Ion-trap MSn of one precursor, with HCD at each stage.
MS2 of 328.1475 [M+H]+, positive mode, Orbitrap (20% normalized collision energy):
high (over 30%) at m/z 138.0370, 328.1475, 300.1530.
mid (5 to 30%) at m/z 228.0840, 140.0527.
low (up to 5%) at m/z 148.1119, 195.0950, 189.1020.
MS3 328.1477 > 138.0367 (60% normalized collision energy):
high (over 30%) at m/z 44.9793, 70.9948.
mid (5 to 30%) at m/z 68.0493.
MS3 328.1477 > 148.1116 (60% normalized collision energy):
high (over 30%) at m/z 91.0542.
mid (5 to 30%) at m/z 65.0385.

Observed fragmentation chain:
C18H22N3OS+ -(C11H14N2O)-> C7H8NS+
C18H22N3OS+ -(C8H8N2OS)-> C10H14N+
Question: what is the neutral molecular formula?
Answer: C18H21N3OS
Question: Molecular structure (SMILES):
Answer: O=C1CN(Cc2csc(C3CC3)n2)CCN1Cc1ccccc1
